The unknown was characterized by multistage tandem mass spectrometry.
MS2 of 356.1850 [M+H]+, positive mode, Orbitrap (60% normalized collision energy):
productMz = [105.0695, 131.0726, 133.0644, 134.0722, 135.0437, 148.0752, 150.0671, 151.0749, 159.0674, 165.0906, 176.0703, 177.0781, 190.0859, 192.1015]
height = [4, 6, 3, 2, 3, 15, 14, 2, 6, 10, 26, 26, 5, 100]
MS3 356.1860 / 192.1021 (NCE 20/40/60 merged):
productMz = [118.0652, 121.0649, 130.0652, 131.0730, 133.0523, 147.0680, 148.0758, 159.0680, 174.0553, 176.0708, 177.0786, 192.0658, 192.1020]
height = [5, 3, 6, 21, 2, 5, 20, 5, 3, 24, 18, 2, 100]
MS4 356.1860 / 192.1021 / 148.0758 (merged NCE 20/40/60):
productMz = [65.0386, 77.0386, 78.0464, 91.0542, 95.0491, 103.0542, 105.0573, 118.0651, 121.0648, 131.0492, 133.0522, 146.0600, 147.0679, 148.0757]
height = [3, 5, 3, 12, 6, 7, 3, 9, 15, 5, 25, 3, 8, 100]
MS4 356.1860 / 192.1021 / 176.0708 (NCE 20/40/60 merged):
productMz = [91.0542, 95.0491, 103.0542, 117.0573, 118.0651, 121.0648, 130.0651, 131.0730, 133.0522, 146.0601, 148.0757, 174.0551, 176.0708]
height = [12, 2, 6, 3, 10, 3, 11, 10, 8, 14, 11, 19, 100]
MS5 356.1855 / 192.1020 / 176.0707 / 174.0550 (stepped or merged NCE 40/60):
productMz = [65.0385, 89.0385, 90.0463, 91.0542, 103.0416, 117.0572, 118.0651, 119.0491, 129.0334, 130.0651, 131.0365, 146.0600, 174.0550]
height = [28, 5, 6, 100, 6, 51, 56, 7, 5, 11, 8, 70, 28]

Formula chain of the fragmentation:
C21H26NO4+, minus C10H12O2 gives C11H14NO2+, minus C2H4O gives C9H10NO+
C21H26NO4+, minus C10H12O2 gives C11H14NO2+, minus CH4 gives C10H10NO2+, minus H2 gives C10H8NO2+
1. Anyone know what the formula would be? C21H25NO4
2. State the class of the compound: Alkaloids and derivatives / Protoberberine alkaloids and derivatives
3. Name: Rotundine
4. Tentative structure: COc1cc2c(cc1OC)C1Cc3ccc(OC)c(OC)c3CN1CC2
5. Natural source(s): Corydalis cava, Stephania venosa, among others
